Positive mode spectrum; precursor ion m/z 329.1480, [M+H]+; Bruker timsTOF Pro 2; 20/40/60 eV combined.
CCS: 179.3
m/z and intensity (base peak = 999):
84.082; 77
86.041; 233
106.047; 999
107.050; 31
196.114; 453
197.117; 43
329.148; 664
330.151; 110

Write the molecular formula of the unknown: C16H19F3N2O2
Structure, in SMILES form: O=C(C1CC(F)(F)CN1)N1CCC(Oc2cccc(F)c2)CC1
Identity: 1-(4,4-difluoropyrrolidine-2-carbonyl)-4-(3-fluorophenoxy)piperidine
